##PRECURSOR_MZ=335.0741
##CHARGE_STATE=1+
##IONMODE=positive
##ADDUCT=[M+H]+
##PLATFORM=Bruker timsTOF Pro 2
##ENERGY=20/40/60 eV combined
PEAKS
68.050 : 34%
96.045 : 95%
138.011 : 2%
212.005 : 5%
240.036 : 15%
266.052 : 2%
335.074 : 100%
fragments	240.036 C10H11ClN3S+; 212.005 C8H7ClN3S+; 96.045 C5H6NO+; 68.050 C4H6N+
formula	C15H15ClN4OS
rdbe	10
smiles	CCn1c(SCc2coc(C)n2)nnc1-c1cccc(Cl)c1
name	3-(3-chlorophenyl)-4-ethyl-5-{[(2-methyl-1,3-oxazol-4-yl)methyl]sulfanyl}-4H-1,2,4-triazole
